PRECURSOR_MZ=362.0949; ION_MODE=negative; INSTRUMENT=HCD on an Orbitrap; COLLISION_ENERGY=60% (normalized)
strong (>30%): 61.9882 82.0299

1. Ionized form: [M+Cl]-
2. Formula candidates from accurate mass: C14H21N3O4S (+0.7 ppm), C14H27ClFNS2 (-0.8 ppm), C12H23F2N3OS2 (+1.3 ppm), C12H23FNO6P (+2.4 ppm); 27 CHNOPSFCl formulas within 5 ppm
3. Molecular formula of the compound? C14H21N3O4S
4. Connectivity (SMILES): CN(c1cccc(CNC(=O)NC2(C)COC2)c1)S(C)(=O)=O
5. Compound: 1-{[3-(N-methylmethanesulfonamido)phenyl]methyl}-3-(3-methyloxetan-3-yl)urea
